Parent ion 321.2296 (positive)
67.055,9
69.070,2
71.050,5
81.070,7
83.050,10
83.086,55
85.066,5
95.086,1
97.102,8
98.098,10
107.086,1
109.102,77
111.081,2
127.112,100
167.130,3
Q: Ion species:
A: [M+H]+
Q: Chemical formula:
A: C17H28N4O2
Q: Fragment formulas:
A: 127.112 C8H15O+; 109.102 C8H13+; 98.098 C6H12N+; 83.086 C6H11+; 83.050 C5H7O+
Q: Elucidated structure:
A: CC(C)(C(=O)N1CCCC(Cn2cncn2)C1)C1CCOCC1
Q: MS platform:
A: Bruker timsTOF Pro 2
Q: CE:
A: 40 eV
